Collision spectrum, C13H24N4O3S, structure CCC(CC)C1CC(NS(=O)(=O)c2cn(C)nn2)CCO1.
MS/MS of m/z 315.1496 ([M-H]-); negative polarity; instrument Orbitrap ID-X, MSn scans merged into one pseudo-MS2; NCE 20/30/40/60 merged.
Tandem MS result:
| m/z | rel. int. |
|---|---|
| 58.0295 | 19 |
| 63.9621 | 100 |
| 64.9698 | 6 |
| 82.0659 | 9 |
| 123.0926 | 9 |
| 138.1285 | 7 |
| 187.0543 | 46 |
| 198.1495 | 6 |
| 239.1760 | 27 |
| 257.1327 | 58 |
| 287.1433 | 24 |
| 315.1495 | 29 |
